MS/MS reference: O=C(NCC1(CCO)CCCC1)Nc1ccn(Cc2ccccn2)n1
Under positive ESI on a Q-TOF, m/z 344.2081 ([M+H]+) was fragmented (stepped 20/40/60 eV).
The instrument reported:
65.039/26 (C5H5+)
67.054/41 (C5H7+)
81.070/20 (C6H9+)
92.050/460 (C6H6N+)
109.101/69 (C8H13+)
131.061/43
144.138/232 (C8H18NO+)
158.071/29 (C9H8N3+)
175.098/311 (C9H11N4+)
201.078/999 (C10H9N4O+)
344.208/116 (C18H26N5O2+)
